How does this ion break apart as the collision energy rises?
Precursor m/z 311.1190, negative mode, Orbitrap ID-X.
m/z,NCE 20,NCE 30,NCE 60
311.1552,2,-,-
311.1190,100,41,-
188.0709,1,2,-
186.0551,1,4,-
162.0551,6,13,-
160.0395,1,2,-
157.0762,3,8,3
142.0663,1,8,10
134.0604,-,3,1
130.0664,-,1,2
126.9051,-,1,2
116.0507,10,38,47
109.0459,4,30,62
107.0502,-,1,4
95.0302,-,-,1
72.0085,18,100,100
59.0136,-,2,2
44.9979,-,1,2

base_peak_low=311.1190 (C18H16FN2O2-); base_peak_high=72.0085 (C2H2NO2-)
1. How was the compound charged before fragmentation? [M-H]-
2. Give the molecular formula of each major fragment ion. 162.0551 C9H8NO2-; 116.0507 C8H6N-; 109.0459 C7H6F-; 72.0085 C2H2NO2-
3. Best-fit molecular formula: C18H17FN2O2
4. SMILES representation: O=C(O)C(Cc1c[nH]c2ccccc12)NCc1ccccc1F
5. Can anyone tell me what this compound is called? N-(2-fluorobenzyl)tryptophan
